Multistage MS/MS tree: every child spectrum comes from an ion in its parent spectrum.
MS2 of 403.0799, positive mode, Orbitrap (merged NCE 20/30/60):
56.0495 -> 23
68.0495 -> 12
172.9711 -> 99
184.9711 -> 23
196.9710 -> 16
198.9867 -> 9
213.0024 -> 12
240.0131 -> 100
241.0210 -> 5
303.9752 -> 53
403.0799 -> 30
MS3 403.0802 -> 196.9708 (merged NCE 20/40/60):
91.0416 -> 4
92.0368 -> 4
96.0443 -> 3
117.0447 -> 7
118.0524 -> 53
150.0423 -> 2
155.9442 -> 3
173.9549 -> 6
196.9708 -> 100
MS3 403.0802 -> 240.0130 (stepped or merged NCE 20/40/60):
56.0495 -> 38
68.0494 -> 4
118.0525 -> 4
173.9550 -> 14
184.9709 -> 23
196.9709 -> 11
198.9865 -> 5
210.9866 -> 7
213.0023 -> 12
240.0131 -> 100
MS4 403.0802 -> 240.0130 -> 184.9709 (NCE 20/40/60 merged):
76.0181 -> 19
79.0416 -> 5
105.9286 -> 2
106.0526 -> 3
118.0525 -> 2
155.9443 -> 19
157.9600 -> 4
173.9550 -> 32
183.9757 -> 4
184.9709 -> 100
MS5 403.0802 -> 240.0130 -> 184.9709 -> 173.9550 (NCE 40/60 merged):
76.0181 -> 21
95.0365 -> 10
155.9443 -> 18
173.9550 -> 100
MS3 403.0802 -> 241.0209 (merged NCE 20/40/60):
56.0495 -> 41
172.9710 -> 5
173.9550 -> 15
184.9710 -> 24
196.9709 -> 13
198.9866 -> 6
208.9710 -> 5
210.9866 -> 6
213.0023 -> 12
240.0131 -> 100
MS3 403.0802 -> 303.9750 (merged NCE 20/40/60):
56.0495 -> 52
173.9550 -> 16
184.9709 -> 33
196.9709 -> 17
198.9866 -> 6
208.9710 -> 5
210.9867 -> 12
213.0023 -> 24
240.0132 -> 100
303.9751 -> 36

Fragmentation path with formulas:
C15H24BrN4O2S+ -(C8H18N2O2S)-> C7H6BrN2+
C15H24BrN4O2S+ -(C6H13NO2S)-> C9H11BrN3+ -(C3H5N)-> C6H6BrN2+
C15H24BrN4O2S+ -(C6H12NO2S)-> C9H12BrN3+
C15H24BrN4O2S+ -(C6H13N)-> C9H11BrN3O2S+
{"adduct": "[M+H]+", "formula": "C15H23BrN4O2S", "smiles": "CC1CCN(S(=O)(=O)N2CCN(c3ccc(Br)cn3)CC2)CC1"}
